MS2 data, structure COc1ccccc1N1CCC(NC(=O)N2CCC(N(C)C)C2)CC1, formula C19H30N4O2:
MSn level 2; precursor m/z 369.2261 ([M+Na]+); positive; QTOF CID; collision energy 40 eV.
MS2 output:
(67.055,20) [C5H7+]; (85.064,21); (114.091,100) [C6H12NO+]; (132.070,31) [C8H8N2+]
(172.087,18) [C10H10N3+]; (224.107,15); (229.105,16); (229.110,41)
(280.184,24); (304.183,6)
CCS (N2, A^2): 258.8
